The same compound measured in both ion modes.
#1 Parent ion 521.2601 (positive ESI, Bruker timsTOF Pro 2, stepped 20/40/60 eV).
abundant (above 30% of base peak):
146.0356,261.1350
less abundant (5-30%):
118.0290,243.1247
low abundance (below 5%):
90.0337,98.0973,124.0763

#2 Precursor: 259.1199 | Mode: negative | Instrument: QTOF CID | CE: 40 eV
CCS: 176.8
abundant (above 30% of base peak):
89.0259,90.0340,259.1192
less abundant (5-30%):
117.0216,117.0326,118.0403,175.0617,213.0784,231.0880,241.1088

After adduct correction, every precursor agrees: 260.1264 from 521.2601 as [2M+H]+, 260.1272 from 259.1199 as [M-H]-.
formula	C13H16N4O2
fragments	from the [M-H]- precursor, 241.1088 C13H13N4O-, 231.0880 C11H11N4O2-, 213.0784 C11H9N4O-, 175.0617 C8H7N4O-, 118.0403 C6H4N3-
smiles	CCC1(O)CCN(C(=O)c2ccc3[nH]nnc3c2)C1
